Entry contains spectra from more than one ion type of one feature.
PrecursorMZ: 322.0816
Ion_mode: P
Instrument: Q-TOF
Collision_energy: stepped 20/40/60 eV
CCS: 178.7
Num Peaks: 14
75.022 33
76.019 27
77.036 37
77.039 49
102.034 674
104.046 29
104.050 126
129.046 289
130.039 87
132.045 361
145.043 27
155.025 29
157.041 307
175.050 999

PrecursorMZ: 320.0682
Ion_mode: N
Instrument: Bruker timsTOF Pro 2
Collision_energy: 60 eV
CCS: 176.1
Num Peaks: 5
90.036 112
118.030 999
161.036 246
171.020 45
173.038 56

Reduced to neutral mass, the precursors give 321.0743 from 322.0816 as [M+H]+; 321.0755 from 320.0682 as [M-H]-.
Formula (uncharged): C17H11N3O4
Note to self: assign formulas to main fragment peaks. from the [M-H]- precursor, 171.020 C9H3N2O2-; 161.036 C8H5N2O2-; 118.030 C7H4NO-; 90.036 C6H4N-
In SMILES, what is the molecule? N#Cc1ccc(OCC(=O)Nc2cccc3c2C(=O)NC3=O)cc1
Q: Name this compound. 2-(4-cyanophenoxy)-N-(1,3-dioxo-2,3-dihydro-1H-isoindol-4-yl)acetamide
